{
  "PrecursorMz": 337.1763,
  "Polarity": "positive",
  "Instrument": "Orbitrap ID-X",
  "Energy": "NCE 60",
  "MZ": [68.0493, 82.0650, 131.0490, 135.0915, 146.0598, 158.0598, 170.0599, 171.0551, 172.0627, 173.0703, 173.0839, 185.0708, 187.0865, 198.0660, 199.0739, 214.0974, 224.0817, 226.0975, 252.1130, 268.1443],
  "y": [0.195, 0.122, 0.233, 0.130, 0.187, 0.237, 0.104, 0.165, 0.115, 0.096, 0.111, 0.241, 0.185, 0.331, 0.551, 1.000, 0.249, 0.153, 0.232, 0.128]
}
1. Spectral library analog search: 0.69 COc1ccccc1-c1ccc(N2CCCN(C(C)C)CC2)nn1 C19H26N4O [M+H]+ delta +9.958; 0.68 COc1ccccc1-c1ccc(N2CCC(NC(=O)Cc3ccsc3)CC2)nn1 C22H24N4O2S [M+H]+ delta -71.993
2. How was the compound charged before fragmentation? [M+H]+
3. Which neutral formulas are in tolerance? C17H30ClFOS (+0.1 ppm), C17H24N2O5 (+1.5 ppm), C18H20N6O (-2.5 ppm), C15H29O6P (-3.4 ppm), C16H29ClO5 (-4.0 ppm); 20 CHNOPSFCl formulas within 5 ppm
4. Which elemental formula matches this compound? C18H20N6O
5. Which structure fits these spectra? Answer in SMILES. COc1ccccc1-c1ccc(N2CCC(n3ccnn3)CC2)nn1
